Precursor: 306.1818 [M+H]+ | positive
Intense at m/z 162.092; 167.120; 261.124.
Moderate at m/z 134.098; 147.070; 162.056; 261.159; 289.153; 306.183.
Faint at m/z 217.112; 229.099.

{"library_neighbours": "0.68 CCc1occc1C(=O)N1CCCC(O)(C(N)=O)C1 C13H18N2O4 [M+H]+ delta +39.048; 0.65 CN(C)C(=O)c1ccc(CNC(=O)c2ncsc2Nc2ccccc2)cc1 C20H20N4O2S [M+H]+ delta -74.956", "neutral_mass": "305.1739", "formula": "C16H23N3O3", "fragments": "261.159 C15H21N2O2+, 261.124 C14H17N2O3+, 162.092 C10H12NO+, 147.070 C9H9NO+, 134.098 C9H12N+", "groups": "amide, methoxy, tertiary amine, benzene ring, pyrrolidine", "smiles": "COC1CC(C(N)=O)N(C(=O)c2ccc(CN(C)C)cc2)C1", "instrument": "Bruker timsTOF Pro 2", "collision_energy": "20 eV", "ccs": "186.9"}
